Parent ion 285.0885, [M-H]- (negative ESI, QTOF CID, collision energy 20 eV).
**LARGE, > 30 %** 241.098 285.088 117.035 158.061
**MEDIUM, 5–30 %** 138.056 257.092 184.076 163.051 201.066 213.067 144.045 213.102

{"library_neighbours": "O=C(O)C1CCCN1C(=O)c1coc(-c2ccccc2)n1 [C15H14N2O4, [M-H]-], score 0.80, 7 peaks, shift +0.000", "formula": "C15H14N2O4", "smiles": "c1oc(-c2ccccc2)nc1C(=O)N(CC(=O)O)C1CC1"}
